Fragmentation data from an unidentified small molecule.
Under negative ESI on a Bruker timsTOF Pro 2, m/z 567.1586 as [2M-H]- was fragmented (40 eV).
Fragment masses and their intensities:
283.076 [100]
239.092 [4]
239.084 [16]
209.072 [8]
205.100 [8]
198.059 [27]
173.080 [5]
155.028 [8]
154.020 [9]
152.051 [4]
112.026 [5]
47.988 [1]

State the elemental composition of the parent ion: C24H31N4O8S2-
Write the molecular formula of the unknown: C12H16N2O4S
Count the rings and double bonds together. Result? 6
What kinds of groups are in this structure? carboxylic acid, amide, thiazole
Structure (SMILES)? Cc1nc(C(=O)N(CC(=O)O)C2CCOCC2)cs1
